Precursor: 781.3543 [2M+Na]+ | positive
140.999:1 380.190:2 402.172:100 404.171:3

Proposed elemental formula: C20H29NO4S
Substructure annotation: amide, sulfone, benzene ring
Elucidated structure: CCCCN(C(=O)C1CC(C)(C)Oc2ccccc21)C1CCS(=O)(=O)C1
Which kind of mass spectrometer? Bruker timsTOF Pro 2
CE: 60 eV
Collision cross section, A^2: 270.2
